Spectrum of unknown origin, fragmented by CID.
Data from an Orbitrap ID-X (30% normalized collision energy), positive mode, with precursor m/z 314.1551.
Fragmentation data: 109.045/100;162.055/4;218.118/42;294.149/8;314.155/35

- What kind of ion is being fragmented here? [M+H]+
- How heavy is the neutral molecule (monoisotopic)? 313.1478
- Proposed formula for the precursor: C19H21FNO2+
- Write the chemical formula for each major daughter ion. 294.149 C19H20NO2+, 218.118 C13H16NO2+, 162.055 C9H8NO2+, 109.045 C7H6F+
- Note: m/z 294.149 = C19H20NO2+
- What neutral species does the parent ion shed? FH (hydrogen fluoride) to 294.149
- Which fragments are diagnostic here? 109.045 = fluorobenzyl
- Determine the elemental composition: C19H20FNO2
- Unsaturation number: 10
- What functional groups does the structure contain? lactam, benzene ring, aryl fluoride
- Proposed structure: CCCOc1cccc2c1CCN(Cc1ccc(F)cc1)C2=O
